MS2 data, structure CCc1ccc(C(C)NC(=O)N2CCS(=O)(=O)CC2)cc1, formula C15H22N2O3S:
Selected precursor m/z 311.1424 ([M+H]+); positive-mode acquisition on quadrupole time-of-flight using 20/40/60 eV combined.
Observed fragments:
77.040 2
79.055 4
91.055 5
103.055 4
105.070 43
133.102 100
136.043 12
162.023 2
